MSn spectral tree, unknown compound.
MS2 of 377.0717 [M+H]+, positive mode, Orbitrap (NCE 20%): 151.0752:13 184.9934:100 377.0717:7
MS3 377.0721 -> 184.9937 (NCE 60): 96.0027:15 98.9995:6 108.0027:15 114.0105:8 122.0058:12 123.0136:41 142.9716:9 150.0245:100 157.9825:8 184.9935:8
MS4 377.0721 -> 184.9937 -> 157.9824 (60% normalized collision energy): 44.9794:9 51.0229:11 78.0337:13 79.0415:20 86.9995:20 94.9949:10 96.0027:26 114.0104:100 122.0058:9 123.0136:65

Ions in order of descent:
C18H18ClN2O3S+ -(C11H12O3)-> C7H6ClN2S+ -(CHN)-> C6H5ClNS+
Predicted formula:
C18H17ClN2O3S
Structure, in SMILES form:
COc1ccc(CCC(=O)Nc2nc3ccc(Cl)cc3s2)cc1OC
